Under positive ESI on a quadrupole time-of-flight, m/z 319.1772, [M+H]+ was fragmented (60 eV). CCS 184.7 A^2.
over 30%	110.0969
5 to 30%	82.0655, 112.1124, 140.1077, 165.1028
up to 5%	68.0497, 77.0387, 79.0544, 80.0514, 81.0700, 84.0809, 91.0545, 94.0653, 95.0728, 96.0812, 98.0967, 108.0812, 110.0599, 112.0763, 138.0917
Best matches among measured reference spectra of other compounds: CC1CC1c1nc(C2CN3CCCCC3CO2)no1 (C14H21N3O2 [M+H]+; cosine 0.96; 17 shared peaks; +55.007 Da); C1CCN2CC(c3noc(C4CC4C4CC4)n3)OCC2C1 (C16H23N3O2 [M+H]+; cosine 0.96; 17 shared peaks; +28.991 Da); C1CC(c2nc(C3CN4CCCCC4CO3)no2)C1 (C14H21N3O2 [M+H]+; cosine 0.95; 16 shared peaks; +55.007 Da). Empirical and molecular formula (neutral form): C16H22N4O3. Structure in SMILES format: Cc1noc(C)c1Cc1nc(C2CN3CCCCC3CO2)no1. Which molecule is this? 5-[(3,5-dimethyl-1,2-oxazol-4-yl)methyl]-3-[(3R)-octahydropyrido[2,1-c][1,4]oxazin-3-yl]-1,2,4-oxadiazole.
